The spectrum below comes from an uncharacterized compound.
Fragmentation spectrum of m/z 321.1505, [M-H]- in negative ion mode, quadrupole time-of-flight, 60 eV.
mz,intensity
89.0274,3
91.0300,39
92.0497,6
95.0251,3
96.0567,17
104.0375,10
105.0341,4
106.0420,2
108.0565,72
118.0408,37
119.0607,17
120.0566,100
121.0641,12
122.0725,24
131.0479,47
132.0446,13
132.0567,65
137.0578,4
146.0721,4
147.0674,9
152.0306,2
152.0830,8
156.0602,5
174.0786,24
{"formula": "C14H22N6OS", "groups": "methoxy; aniline nitrogen; pyrrolidine", "smiles": "CC(C)(C)c1nsc(N2CC(OC)CC2c2nc(C)n[nH]2)n1"}
